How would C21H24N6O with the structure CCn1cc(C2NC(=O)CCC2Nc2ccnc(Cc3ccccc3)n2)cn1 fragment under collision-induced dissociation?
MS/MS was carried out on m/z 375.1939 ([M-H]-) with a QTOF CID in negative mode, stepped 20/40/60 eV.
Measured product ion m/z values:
# Mass, Height %, label
92.0260, 4, C4H2N3-
116.0512, 32, C8H6N-
184.0884, 83, C11H10N3-
224.1193, 9, C14H14N3-
375.1950, 100, C21H23N6O-
Collision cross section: 190.8
